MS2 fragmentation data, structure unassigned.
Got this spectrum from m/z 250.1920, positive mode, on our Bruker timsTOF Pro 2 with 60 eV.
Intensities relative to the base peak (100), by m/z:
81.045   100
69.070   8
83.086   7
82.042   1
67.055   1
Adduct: [M+H]+. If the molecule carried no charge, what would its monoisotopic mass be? 249.1841. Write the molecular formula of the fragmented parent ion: C14H24N3O+. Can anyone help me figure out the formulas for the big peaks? 83.086 C6H11+; 81.045 C4H5N2+; 69.070 C5H9+. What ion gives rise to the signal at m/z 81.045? C4H5N2+. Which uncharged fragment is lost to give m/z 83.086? C8H13N3O. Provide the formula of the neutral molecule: C14H23N3O. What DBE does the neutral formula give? 5. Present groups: amide, imidazole. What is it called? N-[(1H-imidazol-2-yl)methyl]-3,3,5-trimethylcyclohexane-1-carboxamide. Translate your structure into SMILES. CC1CC(C(=O)NCc2ncc[nH]2)CC(C)(C)C1.
